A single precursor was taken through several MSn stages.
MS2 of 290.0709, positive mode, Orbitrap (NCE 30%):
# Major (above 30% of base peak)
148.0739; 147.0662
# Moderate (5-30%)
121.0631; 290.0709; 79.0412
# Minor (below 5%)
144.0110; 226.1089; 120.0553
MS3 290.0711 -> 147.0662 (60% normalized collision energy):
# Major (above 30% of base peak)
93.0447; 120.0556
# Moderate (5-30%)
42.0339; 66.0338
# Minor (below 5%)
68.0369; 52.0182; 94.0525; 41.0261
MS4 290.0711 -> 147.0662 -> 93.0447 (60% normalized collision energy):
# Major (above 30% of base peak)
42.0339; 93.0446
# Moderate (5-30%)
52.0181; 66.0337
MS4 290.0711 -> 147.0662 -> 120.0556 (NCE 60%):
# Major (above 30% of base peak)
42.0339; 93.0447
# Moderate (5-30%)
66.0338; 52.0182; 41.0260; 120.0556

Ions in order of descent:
C12H12N5O2S+ -(C5H5NO2S)-> C7H7N4+ -(C2H2N2)-> C5H5N2+
C12H12N5O2S+ -(C5H5NO2S)-> C7H7N4+ -(CHN)-> C6H6N3+
Precursor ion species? [M+H]+
So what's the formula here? C12H11N5O2S
What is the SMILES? Cc1cnn2cc(NS(=O)(=O)c3cccnc3)cnc12
